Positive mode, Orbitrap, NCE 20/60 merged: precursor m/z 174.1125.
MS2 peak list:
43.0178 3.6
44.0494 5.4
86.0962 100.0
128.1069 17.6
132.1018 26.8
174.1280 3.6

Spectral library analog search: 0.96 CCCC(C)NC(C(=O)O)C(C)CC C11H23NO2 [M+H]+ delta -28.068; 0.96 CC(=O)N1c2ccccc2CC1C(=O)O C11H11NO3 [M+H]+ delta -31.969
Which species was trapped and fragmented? [M+H]+
Which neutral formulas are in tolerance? C8H15NO3 (+0.2 ppm)
Determine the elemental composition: C8H15NO3
Exercise: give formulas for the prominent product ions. 132.1018 C6H14NO2+; 128.1069 C7H14NO+; 86.0962 C5H12N+; 44.0494 C2H6N+; 43.0178 C2H3O+
Class-specific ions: 86.0962 = leucine/isoleucine immonium
In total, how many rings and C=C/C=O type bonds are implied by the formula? 2
Class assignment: Organic acids and derivatives > Carboxylic acids and derivatives > Amino acids, peptides, and analogues
What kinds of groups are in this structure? carboxylic acid; amide
Give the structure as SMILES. CC(=O)NC(CC(C)C)C(=O)O
Identify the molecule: N-Acetyl-L-leucine
Found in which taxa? Phaseolus vulgaris, Mus musculus
